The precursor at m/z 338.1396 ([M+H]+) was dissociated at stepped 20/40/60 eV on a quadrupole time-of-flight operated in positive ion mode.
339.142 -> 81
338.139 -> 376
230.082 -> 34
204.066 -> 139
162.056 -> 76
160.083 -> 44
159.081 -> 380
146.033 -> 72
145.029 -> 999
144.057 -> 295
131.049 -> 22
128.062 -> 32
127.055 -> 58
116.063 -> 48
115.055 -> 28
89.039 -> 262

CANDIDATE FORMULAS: C20H19NO4 (+2.7 ppm), C12H24ClN5O2S (-4.7 ppm), C14H28NO2PS2 (+7.2 ppm); 56 CHNOPSFCl formulas within 10 ppm
FORMULA: C20H19NO4
RDBE: 12
SMILES: COc1cccc(C2CC(O)CN2C(=O)c2cc3ccccc3o2)c1
